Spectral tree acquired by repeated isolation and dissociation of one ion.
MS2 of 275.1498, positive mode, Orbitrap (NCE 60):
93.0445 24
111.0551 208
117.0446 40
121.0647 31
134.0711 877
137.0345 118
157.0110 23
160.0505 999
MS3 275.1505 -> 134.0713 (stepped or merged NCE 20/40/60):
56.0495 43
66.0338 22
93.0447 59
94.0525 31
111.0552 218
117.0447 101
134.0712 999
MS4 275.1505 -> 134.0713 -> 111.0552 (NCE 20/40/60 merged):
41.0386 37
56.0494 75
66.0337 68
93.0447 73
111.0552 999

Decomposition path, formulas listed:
C14H19N4O2+ -(C7H11NO2)-> C7H8N3+
{"adduct": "[M+H]+", "formula": "C14H18N4O2", "smiles": "CC1(NC(=O)Nc2ccn3ccnc3c2)CCCOC1"}
